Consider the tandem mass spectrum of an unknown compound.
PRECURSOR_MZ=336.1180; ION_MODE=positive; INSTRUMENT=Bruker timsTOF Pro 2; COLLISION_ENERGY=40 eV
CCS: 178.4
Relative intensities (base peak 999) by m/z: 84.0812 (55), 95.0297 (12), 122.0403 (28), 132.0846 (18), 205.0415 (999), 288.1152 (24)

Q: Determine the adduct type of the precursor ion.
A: [M+H]+
Q: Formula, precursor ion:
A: C16H19FN3O2S+
Q: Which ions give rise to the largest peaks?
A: 205.0415 C10H6FN2O2+, 84.0812 C5H10N+
Q: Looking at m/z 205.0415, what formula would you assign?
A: C10H6FN2O2+
Q: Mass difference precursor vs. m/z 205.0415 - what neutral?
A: C6H13NS
Q: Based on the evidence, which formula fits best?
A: C16H18FN3O2S
Q: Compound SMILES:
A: CSCC1CCCN1C(=O)c1nn(-c2cccc(F)c2)cc1O
Q: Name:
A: 1-(3-fluorophenyl)-3-{2-[(methylsulfanyl)methyl]pyrrolidine-1-carbonyl}-1H-pyrazol-4-ol
